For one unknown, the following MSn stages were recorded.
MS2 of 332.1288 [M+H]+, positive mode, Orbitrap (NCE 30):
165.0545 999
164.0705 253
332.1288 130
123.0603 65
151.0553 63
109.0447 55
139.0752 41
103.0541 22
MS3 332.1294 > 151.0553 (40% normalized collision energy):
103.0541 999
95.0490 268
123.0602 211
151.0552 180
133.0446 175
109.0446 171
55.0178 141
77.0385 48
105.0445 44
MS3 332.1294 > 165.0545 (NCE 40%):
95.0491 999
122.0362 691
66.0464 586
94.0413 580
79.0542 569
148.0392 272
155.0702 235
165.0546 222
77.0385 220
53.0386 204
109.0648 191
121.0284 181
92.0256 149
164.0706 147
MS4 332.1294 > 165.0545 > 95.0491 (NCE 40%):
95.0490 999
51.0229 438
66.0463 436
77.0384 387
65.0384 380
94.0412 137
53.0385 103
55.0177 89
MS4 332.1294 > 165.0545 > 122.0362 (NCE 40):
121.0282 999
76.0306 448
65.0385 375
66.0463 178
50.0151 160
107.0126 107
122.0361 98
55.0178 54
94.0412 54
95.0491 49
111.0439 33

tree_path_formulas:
C18H19FNO4+ -(C9H11NO3)-> C9H8FO+
C18H19FNO4+ -(C9H10FNO)-> C9H9O3+ -(C3H2O2)-> C6H7O+
C18H19FNO4+ -(C9H10FNO)-> C9H9O3+ -(C2H3O)-> C7H6O2+
{"formula": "C18H18FNO4", "smiles": "O(C)c1cc(C(=O)NC2(c3ccccc3F)COC2)ccc1OC"}
